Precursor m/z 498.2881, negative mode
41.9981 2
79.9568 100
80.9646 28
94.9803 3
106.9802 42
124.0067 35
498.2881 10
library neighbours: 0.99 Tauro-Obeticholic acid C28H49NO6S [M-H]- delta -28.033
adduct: [M-H]-
candidate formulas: C18H41N7O9 (-2.4 ppm), C22H41N7O4S (+2.6 ppm), C26H45NO6S (-2.8 ppm), C20H43FN5O6P (+3.8 ppm), C26H43ClFN3O3 (-4.6 ppm); 51 CHNOPSFCl formulas within 5 ppm
formula: C26H45NO6S
fragments: 124.0067 C2H6NO3S-; 106.9802 C2H3O3S-; 80.9646 HO3S-; 79.9568 O3S-
diagnostic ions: 124.0067 = taurine; 79.9568 = SO3 radical anion; 41.9981 = cyanate
rdbe: 5
class: Steroids and steroid derivatives / Bile acids, alcohols and derivatives
np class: Terpenoids / Steroids
groups: amide, alcohol, sulfonic acid, steroid-type tetracycle
smiles: CC(CCC(=O)NCCS(=O)(=O)O)C1CCC2C3C(O)CC4CC(O)CCC4(C)C3CCC12C
instrument: Orbitrap ID-X
collision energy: NCE 75%
